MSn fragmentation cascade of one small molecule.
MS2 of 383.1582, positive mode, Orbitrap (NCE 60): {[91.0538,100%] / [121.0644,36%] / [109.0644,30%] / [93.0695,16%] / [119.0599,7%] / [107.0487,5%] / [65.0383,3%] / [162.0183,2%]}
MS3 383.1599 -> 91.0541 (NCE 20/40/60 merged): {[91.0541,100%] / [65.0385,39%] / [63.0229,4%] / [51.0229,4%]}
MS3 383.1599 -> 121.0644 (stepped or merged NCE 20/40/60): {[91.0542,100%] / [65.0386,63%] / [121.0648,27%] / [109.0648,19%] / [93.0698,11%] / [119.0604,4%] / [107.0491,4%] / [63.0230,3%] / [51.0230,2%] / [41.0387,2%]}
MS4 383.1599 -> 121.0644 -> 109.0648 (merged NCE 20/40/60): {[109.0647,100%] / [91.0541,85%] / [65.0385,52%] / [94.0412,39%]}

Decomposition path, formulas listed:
C21H23N2O5+ -(C14H16N2O5)-> C7H7+
C21H23N2O5+ -(C13H14N2O4)-> C8H9O+ -(C)-> C7H9O+
{"adduct": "[M+H]+", "formula": "C21H22N2O5", "smiles": "c1(C(=O)N(Cc2ccccc2OC)CC2CCCO2)cccc2[nH]c(=O)oc12"}
